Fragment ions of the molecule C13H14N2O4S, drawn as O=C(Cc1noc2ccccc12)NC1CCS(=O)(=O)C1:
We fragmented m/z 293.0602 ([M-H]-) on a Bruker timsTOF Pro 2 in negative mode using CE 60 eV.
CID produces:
TALL, > 30 %: 119.0506. MEDIUM, 5–30 %: 118.0298,132.0464. SHORT, ≤ 5 %: 93.0356,117.0345.
Ion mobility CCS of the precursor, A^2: 165.1
